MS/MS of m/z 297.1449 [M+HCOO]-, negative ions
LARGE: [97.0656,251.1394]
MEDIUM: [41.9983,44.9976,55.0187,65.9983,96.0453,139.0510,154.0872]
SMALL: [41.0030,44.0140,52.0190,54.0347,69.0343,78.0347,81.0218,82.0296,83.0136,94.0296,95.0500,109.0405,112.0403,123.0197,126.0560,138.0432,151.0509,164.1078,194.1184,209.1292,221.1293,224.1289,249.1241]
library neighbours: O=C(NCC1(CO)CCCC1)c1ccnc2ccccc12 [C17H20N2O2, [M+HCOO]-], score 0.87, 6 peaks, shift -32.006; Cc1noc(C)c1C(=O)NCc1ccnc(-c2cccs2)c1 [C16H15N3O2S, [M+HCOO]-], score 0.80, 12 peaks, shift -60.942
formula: C13H20N2O3
fragments: 251.1394 C13H19N2O3-, 154.0872 C8H12NO2-, 97.0656 C6H9O-, 96.0453 C5H6NO-, 41.9983 CNO-
diagnostic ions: 41.9983 = cyanate
groups: amide, alcohol
smiles: Cc1noc(C)c1C(=O)NCC1(CO)CCCC1
instrument: Orbitrap ID-X, MSn scans merged into one pseudo-MS2
collision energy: NCE 15/20/40/60 merged
